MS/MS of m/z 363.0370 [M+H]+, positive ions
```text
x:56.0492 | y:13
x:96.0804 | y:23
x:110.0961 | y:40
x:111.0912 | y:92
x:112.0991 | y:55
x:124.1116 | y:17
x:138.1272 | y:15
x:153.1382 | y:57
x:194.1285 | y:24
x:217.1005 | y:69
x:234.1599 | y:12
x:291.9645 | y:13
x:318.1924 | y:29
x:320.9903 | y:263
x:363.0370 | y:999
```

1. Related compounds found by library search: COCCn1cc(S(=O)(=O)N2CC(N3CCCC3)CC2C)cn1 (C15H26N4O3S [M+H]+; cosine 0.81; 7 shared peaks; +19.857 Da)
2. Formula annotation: C13H19BrN2O3S
3. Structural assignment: CC1CC(N2CCCC2)CN1S(=O)(=O)c1occc1Br
4. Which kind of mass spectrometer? Orbitrap ID-X
5. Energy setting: 20% (normalized)
